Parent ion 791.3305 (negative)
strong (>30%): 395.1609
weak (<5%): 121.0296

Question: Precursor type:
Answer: [2M-H]-
Question: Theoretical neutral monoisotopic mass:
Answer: 396.1685
Question: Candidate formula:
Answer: C22H24N2O5
Question: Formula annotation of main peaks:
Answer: 395.1609 C22H23N2O5-
Question: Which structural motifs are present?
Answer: amide, lactam, phenol, methoxy, benzene ring
Question: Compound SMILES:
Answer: COc1ccc(C)cc1N1CC(C(=O)N2CCOc3cc(O)ccc3C2)CC1=O
Question: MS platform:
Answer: Bruker timsTOF Pro 2
Question: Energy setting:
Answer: 20 eV
Question: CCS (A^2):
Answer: 273.2
